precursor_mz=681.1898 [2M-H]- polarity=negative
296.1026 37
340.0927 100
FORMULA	C15H14F3N3O3
INSTRUMENT	Bruker timsTOF Pro 2
COLLISION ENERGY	20 eV
CCS	244.1
